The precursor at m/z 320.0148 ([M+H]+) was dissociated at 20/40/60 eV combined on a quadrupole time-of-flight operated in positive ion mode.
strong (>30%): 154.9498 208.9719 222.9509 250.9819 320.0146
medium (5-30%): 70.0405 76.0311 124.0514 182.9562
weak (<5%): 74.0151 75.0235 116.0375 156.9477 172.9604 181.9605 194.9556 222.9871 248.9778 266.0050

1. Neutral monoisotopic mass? 319.0069
2. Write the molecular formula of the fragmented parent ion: C12H11BrN5O+
3. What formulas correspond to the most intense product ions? 222.9509 C8H4BrN2O+; 208.9719 C8H6BrN2+; 154.9498 C6H4Br+
4. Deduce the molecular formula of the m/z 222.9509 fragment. C8H4BrN2O+
5. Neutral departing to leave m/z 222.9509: C4H7N3
6. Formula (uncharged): C12H10BrN5O
7. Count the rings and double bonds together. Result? 10
8. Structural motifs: benzene ring, aryl bromide
9. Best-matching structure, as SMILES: c1ccc(-c2noc(CCn3cncn3)n2)cc1Br
